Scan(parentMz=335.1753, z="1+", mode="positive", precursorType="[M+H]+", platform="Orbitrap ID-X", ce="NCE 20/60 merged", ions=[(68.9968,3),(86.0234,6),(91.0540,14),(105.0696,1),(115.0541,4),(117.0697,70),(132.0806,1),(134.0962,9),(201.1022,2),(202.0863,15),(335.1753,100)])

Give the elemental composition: C21H22N2O2. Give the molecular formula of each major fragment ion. 202.0863 C12H12NO2+, 117.0697 C9H9+, 91.0540 C7H7+. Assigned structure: c1ccc(CC2COC(CC3=NC(Cc4ccccc4)CO3)=N2)cc1.
